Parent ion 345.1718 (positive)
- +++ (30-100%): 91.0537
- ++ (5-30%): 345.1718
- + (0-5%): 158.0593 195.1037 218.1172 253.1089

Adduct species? [M+H]+
Based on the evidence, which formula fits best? C18H21FN4O2
Looking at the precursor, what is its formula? C18H22FN4O2+
Identify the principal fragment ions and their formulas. 218.1172 C13H16NO2+; 91.0537 C7H7+
What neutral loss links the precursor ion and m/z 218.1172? C5H6FN3
Predicted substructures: amide; benzene ring; piperazine; pyrimidine; aryl fluoride
Identify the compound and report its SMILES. Cc1ncnc(N2CCN(C(=O)COCc3ccccc3)CC2)c1F
Instrument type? Orbitrap ID-X
CE: NCE 30%
